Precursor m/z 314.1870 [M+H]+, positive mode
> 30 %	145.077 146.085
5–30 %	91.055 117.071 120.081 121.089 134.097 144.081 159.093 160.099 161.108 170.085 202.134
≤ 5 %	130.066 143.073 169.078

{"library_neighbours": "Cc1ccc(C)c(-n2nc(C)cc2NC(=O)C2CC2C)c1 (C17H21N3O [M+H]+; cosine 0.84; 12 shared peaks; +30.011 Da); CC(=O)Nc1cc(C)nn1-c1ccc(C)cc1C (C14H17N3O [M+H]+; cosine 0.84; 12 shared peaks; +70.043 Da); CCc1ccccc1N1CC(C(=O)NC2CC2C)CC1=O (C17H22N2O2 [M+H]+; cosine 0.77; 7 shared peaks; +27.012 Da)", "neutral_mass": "313.1790", "candidate_formulas": "C18H23N3O2 (+2.2 ppm), C11H28FN5S2 (+8.6 ppm), C13H21F2N7 (-9.3 ppm); 25 CHNOPSFCl formulas within 10 ppm", "formula": "C18H23N3O2", "precursor_ion": "C18H24N3O2+", "fragments": "202.134 C12H16N3+, 170.085 C11H10N2+, 169.078 C11H9N2+, 91.055 C7H7+", "smiles": "Cc1cc(C)cc(-n2nc(C)cc2NC(=O)C2CCOCC2)c1", "instrument": "Bruker timsTOF Pro 2", "collision_energy": "60 eV", "ccs": "178.9"}
